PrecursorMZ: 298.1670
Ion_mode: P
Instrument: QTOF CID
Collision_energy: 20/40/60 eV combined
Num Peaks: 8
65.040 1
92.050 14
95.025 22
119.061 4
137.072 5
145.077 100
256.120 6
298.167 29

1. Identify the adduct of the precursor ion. [M+H]+
2. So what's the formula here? C16H19N5O
3. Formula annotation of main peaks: 145.077 C9H9N2+; 95.025 C4H3N2O+; 92.050 C6H6N+
4. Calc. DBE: 10
5. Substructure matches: amide, benzene ring, imidazole, pyrazole
6. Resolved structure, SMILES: c12ccccc1nc(C(C)NC(=O)c1ccnn1C(C)C)[nH]2
